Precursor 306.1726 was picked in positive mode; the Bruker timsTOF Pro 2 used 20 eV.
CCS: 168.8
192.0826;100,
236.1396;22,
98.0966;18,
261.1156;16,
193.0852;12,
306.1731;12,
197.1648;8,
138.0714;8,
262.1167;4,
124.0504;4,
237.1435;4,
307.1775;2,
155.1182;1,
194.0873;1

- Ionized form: [M+H]+
- Monoisotopic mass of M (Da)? 305.1652
- Which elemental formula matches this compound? C15H20FN5O
- Top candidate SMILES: CN(C)C(CNC(=O)CCn1cncn1)c1cccc(F)c1
- Identify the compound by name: N-[2-(dimethylamino)-2-(3-fluorophenyl)ethyl]-3-(1H-1,2,4-triazol-1-yl)propanamide
